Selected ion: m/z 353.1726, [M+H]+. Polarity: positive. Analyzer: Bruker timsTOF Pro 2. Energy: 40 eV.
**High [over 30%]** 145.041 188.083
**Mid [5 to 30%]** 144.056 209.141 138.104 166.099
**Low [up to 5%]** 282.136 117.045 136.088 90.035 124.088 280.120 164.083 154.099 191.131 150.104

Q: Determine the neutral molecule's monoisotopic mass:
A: 352.1648
Q: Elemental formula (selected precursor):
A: C18H21N6O2+
Q: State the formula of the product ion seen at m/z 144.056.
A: C8H6N3+
Q: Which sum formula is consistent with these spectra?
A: C18H20N6O2
Q: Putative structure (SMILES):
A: c1(N(C)C)nccc(C2CN(C(=O)c3n[nH]c4ccccc34)CCO2)n1
Q: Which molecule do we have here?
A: 4-[4-(1H-indazole-3-carbonyl)morpholin-2-yl]-N,N-dimethylpyrimidin-2-amine
